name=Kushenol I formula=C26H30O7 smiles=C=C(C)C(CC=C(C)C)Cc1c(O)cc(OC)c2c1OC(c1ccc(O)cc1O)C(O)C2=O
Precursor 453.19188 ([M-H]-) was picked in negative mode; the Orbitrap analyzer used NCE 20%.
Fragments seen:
(177.01927 100); (275.16437 41); (453.19016 31); (149.02440 10); (151.04011 6); (421.16391 6); (435.17972 3); (425.19534 3); (303.15915 2)
